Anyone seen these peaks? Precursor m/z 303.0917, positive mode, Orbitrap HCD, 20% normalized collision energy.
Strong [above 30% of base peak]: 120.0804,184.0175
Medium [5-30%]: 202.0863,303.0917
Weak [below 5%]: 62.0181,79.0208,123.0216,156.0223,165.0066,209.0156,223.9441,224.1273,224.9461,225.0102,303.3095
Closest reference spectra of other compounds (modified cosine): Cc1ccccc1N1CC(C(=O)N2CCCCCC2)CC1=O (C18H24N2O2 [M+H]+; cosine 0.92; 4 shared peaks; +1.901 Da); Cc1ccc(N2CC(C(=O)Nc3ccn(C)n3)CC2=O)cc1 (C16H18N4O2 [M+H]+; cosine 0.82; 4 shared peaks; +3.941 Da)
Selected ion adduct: [M+H]+
Chemical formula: C14H14N4O2S
Q: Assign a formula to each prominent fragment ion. 202.0863 C12H12NO2+, 184.0175 C6H6N3O2S+, 120.0804 C8H10N+
Functional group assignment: amide; lactam; benzene ring
SMILES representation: Cc1ccc(N2CC(C(=O)Nc3nncs3)CC2=O)cc1
